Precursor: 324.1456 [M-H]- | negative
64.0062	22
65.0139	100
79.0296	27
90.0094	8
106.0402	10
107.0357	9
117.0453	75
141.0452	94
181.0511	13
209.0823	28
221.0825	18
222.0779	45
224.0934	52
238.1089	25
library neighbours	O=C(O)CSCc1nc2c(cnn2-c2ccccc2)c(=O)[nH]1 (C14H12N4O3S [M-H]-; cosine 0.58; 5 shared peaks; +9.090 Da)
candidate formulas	C16H23NO6 (+1.0 ppm), C9H23N7O4S (-1.1 ppm), C17H19N5O2 (-3.1 ppm); 15 CHNOPSFCl formulas within 5 ppm
formula	C17H19N5O2
rdbe	11
smiles	Cc1nc(NCC2(O)CCOC2)c2cnn(-c3ccccc3)c2n1
instrument	Orbitrap ID-X
collision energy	NCE 60
